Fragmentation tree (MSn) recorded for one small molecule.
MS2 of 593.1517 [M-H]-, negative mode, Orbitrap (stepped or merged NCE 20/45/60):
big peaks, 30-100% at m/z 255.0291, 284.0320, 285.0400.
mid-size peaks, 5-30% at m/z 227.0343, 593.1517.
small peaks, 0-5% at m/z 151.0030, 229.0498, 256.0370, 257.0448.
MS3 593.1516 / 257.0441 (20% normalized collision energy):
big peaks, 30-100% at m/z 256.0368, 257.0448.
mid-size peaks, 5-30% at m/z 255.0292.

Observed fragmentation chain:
C27H29O15-, minus C13H20O10 gives C14H9O5-
Based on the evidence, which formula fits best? C27H30O15. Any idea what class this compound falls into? Phenylpropanoids and polyketides > Flavonoids > Flavonoid glycosides. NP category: Shikimates and Phenylpropanoids / Flavonoids / Flavonols. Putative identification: Kaempferol 3-robinobioside. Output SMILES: CC1OC(OCC2OC(Oc3c(-c4ccc(O)cc4)oc4cc(O)cc(O)c4c3=O)C(O)C(O)C2O)C(O)C(O)C1O. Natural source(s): Ginkgo biloba, Camellia sinensis, Prunus avium, Morinda morindoides, among others.
